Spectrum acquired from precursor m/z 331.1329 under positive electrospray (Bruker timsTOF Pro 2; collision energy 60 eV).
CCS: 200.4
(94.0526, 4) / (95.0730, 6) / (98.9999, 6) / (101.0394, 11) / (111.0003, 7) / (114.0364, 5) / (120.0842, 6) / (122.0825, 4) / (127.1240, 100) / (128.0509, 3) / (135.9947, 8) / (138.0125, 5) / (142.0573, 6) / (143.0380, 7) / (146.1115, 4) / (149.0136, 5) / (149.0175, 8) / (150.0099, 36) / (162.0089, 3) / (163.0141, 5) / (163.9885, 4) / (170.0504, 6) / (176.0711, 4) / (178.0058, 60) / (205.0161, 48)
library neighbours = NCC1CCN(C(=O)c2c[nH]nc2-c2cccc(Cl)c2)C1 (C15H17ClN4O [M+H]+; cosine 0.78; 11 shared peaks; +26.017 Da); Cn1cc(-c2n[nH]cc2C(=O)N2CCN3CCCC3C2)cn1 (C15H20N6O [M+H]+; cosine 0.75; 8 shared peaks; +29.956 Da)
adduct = [M+H]+
candidate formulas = C14H20ClFN4O2 (-0.8 ppm), C17H19ClN4O (+2.7 ppm), C10H22N2O10 (-5.5 ppm), C15H23FN2OS2 (+6.2 ppm), C16H23ClO5 (+6.7 ppm); 63 CHNOPSFCl formulas within 10 ppm
formula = C17H19ClN4O
fragments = 205.0161 C10H6ClN2O+; 149.0136 C10HN2+; 128.0509 C9H6N+; 127.1240 C7H15N2+; 111.0003 C6H4Cl+; 95.0730 C6H9N+; 94.0526 C5H6N2+
smiles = O=C(c1c[nH]nc1-c1ccccc1Cl)N1CCC2(CC1)CNC2
